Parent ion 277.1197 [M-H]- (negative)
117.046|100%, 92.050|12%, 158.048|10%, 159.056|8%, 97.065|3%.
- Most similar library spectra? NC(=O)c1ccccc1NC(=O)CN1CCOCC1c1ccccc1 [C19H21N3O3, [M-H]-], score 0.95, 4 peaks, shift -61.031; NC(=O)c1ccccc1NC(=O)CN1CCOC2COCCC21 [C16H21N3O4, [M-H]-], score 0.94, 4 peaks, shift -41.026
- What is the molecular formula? C14H18N2O4
- Fragment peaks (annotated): 159.056 C9H7N2O-, 158.048 C9H6N2O-, 117.046 C7H5N2-, 92.050 C6H6N-
- Please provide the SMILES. CC(C)(CC(=O)O)CC(=O)Nc1ccccc1C(N)=O
- Structure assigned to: 4-[(2-carbamoylphenyl)carbamoyl]-3,3-dimethylbutanoic acid
- MS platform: Bruker timsTOF Pro 2
- Energy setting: 60 eV
- Collision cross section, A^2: 163.5
